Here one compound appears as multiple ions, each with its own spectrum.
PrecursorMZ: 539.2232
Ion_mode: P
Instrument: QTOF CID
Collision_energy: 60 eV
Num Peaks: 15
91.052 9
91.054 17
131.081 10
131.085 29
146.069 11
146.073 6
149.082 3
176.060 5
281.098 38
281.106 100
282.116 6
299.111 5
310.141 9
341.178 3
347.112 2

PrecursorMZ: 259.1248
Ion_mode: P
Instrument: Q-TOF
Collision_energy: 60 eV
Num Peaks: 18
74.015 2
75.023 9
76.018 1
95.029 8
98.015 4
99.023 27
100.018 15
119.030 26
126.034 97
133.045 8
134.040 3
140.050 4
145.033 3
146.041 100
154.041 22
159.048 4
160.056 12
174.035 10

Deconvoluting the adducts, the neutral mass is 258.1170 from 539.2232 as [2M+Na]+; 258.1175 from 259.1248 as [M+H]+.
{"formula": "C15H15FN2O", "fragments": "from the [2M+Na]+ precursor, 281.106 C15H15FN2NaO+", "smiles": "c12ncccc1cc(F)cc2C(=O)N(C)CC1CC1"}
